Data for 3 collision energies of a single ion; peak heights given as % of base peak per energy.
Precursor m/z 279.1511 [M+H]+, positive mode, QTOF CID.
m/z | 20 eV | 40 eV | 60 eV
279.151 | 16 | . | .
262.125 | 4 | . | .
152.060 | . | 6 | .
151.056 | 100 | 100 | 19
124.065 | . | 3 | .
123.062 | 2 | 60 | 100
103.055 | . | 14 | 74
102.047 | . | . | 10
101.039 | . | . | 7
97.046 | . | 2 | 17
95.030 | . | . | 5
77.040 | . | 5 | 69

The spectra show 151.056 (C9H8FO+) as the strongest signal at low energy, with 123.062 (C8H8F+) taking its place at high energy.
1. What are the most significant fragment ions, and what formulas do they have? 151.056 C9H8FO+; 123.062 C8H8F+
2. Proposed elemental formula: C15H19FN2O2
3. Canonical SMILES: Cc1cc(C(=O)N2CC(C)C(C(N)=O)C2)cc(C)c1F
